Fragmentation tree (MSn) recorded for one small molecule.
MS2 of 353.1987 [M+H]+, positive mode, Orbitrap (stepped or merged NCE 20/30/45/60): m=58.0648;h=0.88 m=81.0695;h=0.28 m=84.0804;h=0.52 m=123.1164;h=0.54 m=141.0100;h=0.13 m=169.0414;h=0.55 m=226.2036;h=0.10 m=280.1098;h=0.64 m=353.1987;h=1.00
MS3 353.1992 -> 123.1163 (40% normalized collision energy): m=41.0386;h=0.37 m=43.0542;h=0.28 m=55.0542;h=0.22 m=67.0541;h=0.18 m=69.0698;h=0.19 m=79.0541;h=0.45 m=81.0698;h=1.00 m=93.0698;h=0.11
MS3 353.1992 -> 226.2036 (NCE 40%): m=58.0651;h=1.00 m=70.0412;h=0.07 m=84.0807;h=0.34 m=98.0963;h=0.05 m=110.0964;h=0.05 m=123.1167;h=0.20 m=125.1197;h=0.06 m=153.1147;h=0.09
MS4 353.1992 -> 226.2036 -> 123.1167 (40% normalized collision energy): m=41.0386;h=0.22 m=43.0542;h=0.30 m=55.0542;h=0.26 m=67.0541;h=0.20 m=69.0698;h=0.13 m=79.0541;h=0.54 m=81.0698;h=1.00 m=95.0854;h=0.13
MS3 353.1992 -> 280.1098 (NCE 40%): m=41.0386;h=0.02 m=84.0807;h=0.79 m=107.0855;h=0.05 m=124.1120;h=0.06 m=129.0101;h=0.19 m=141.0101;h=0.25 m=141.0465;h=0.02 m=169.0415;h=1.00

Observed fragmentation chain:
C19H30ClN2O2+ -(C10H15ClN2O2)-> C9H15+
C19H30ClN2O2+ -(C6H4ClO)-> C13H26N2O+ -(C4H11N2O)-> C9H15+
C19H30ClN2O2+ -(C4H11N)-> C15H19ClNO2+
formula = C19H29ClN2O2
smiles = CC1(C)CC(NC(=O)C(C)(C)Oc2ccc(Cl)cc2)CC(C)(C)N1
